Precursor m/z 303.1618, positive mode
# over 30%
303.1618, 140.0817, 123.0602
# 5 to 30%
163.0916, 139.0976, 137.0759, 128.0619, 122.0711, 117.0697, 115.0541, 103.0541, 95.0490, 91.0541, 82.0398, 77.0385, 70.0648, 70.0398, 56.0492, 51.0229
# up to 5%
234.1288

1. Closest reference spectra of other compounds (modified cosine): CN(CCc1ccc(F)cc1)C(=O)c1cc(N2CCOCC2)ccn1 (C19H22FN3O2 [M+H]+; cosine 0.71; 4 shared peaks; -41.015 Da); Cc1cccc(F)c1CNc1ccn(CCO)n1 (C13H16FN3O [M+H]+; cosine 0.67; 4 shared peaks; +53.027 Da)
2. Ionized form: [M+H]+
3. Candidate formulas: C16H19FN4O (+0.8 ppm), C12H24F2O6 (+1.4 ppm), C18H23ClN2 (-1.5 ppm), C14H24FN2O2P (-4.7 ppm); 10 CHNOPSFCl formulas within 5 ppm
4. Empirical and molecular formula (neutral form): C16H19FN4O
5. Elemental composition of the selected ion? C16H20FN4O+
6. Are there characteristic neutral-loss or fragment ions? 91.0541 = benzyl/tropylium
7. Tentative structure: n1(CC2CN(C(=O)CCc3ccc(F)c(C)c3)C2)ccnn1
8. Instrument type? Orbitrap ID-X, MSn scans merged into one pseudo-MS2
9. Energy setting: stepped or merged NCE 20/30/40/60
